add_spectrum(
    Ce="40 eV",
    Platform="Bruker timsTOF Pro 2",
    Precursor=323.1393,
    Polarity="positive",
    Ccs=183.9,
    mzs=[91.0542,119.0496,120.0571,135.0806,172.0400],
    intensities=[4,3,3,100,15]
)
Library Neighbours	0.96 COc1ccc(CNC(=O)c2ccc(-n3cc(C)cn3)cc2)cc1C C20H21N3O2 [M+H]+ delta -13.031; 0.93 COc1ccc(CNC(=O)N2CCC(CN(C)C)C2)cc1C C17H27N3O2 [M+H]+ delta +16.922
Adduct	[M+H]+
Formula	C19H18N2O3
Smiles	c1(OC)ccc(CNC(=O)c2c[nH]c(=O)c3ccccc23)cc1C
Name	N-[(4-methoxy-3-methylphenyl)methyl]-1-oxo-1,2-dihydroisoquinoline-4-carboxamide
